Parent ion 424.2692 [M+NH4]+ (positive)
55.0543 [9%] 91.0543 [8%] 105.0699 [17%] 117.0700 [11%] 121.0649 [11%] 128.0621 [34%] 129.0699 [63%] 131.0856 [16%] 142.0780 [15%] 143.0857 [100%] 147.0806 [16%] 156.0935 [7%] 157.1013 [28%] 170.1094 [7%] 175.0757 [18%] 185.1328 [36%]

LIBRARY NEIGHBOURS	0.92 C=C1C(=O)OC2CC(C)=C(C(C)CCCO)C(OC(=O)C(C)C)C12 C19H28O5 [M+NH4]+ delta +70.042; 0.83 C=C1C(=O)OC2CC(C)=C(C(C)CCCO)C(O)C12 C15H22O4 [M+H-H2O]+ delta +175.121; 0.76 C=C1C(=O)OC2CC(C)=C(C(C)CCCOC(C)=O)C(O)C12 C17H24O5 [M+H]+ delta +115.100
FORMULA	C23H34O6
GROUPS	ester, lactone
SMILES	C=C1C(=O)OC2CC(C)=C(C(C)CCCOC(C)=O)C(OC(=O)CC(C)CC)C12
INSTRUMENT	Orbitrap ID-X
COLLISION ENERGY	NCE 60%
